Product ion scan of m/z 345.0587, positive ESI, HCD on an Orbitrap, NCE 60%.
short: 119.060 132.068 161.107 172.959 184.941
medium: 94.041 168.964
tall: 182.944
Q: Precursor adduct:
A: [M+H]+
Q: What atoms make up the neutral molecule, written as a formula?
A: C17H17BrN2O
Q: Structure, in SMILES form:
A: O=C(Nc1ccccc1N1CCCC1)c1ccccc1Br
Q: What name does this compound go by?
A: 2-bromo-N-(2-pyrrolidin-1-ylphenyl)benzamide
